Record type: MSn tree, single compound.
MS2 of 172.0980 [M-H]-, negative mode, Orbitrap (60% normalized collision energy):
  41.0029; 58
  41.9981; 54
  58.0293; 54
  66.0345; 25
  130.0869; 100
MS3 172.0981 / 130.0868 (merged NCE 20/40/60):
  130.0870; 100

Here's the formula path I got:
C8H14NO3-, minus C2H2O gives C6H12NO2-
Neutral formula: C8H15NO3. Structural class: Organic acids and derivatives > Carboxylic acids and derivatives > Amino acids, peptides, and analogues. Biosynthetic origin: Amino acids and Peptides; Small peptides; Dipeptides. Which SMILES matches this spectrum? CC(=O)NC(CC(C)C)C(=O)O. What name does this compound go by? N-Acetyl-L-leucine.
